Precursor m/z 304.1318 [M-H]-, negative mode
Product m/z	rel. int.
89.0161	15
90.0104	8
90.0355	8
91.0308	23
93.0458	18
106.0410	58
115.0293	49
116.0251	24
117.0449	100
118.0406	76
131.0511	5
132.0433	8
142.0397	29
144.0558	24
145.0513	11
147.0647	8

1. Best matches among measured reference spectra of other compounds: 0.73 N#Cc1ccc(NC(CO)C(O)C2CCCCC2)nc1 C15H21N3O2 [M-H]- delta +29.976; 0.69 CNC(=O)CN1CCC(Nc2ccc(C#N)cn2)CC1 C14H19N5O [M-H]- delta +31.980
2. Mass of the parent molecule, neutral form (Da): 305.1389
3. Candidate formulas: C16H15N7 (+0.6 ppm), C15H25ClFNS (+3.4 ppm), C10H17F2N7O2 (-6.9 ppm), C12H23ClF3NO2 (+7.0 ppm); 28 CHNOPSFCl formulas within 10 ppm
4. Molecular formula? C16H15N7
5. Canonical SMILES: Cc1cc2c(N3CC(Nc4ncccc4C#N)C3)nccn2n1
6. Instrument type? Bruker timsTOF Pro 2
7. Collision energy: 60 eV
8. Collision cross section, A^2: 177.9
